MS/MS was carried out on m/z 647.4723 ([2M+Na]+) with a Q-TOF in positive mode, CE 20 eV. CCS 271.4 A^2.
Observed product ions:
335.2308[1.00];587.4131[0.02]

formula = C17H32N2O3
